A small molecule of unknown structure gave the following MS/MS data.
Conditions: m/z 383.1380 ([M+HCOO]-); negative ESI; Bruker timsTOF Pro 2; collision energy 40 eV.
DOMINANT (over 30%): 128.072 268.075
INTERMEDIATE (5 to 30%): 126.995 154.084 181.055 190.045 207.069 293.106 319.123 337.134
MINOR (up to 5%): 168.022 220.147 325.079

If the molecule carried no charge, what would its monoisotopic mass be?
338.1397
Major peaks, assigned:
319.123 C17H20ClN2O2-; 268.075 C13H15ClNO3-; 128.072 C6H10NO2-
Assigned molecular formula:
C17H23ClN2O3
Tentative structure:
O=C(NCc1cc(Cl)ccc1N1CCOCC1)C1CCOCC1
